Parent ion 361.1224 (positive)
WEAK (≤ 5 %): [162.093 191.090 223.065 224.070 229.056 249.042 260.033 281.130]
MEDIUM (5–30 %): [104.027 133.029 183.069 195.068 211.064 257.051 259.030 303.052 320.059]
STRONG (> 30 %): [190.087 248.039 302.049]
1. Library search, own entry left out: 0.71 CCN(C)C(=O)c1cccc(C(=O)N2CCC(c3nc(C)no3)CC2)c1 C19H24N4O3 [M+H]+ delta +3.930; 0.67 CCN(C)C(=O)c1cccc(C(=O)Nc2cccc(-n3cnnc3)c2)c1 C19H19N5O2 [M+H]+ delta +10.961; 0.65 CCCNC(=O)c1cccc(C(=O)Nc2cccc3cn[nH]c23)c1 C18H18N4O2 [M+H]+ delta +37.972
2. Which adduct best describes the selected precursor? [M+H]+
3. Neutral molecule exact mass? 360.1144
4. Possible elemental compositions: C18H26ClFS2 (+0.8 ppm), C18H20N2O4S (+2.1 ppm), C21H19F3S (-2.3 ppm), C16H22F2N2OS2 (+2.7 ppm), C19H21FN2S2 (+5.8 ppm); 107 CHNOPSFCl formulas within 10 ppm
5. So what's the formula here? C18H20N2O4S
6. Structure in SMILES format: CCN(C)C(=O)c1cccc(C(=O)Nc2ccc(S(C)(=O)=O)cc2)c1
7. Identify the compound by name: N1-ethyl-N3-(4-methanesulfonylphenyl)-N1-methylbenzene-1,3-dicarboxamide
8. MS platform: Bruker timsTOF Pro 2
9. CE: 40 eV
10. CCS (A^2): 179.0
